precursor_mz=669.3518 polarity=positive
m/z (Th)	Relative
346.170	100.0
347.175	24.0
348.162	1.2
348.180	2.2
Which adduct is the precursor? [2M+Na]+
What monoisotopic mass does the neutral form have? 323.1809
From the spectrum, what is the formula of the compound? C17H23F2N3O
Which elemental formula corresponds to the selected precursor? C34H46F4N6NaO2+
Which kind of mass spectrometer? Bruker timsTOF Pro 2
Collision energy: 20 eV
Collision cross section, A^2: 268.9
